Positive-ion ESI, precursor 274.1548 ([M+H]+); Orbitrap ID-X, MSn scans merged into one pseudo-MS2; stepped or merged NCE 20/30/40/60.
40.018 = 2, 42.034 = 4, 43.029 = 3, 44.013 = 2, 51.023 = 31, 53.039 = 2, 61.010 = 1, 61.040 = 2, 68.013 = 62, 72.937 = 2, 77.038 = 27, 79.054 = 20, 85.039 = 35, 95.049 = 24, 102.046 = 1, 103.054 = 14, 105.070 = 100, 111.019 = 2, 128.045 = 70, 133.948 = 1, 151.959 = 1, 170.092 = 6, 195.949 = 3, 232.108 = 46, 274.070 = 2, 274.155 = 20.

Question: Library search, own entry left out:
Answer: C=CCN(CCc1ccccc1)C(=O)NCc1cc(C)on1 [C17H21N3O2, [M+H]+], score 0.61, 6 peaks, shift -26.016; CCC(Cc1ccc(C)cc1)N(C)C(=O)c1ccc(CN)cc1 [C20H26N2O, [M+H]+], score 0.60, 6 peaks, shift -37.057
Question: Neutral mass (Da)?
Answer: 273.1477
Question: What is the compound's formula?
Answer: C15H19N3O2
Question: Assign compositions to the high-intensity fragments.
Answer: 232.108 C12H14N3O2+; 128.045 C4H6N3O2+; 105.070 C8H9+
Question: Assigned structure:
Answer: N(c1cc(=O)n(C(C)C)c(=O)[nH]1)C(C)c1ccccc1
Question: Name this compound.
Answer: Mavacamten
